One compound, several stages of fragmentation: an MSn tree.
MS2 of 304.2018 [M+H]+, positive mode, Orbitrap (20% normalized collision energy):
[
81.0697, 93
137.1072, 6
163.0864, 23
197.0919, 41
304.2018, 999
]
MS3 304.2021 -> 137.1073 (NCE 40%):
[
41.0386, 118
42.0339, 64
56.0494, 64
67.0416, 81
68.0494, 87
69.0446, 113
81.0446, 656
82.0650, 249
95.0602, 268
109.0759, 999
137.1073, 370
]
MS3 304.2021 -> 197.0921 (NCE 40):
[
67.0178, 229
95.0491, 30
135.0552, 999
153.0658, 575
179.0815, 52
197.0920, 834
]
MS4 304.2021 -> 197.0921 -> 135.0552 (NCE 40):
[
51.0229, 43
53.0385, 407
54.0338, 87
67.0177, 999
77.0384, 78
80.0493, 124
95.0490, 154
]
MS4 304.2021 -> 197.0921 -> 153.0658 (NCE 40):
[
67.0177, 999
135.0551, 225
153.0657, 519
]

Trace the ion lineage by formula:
C17H26N3O2+ -(C9H13NO2)-> C8H13N2+
Molecular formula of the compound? C17H25N3O2. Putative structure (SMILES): CCn1nc2c(c1C(=O)NCC=CC1CC1)CC(C)OC2C.
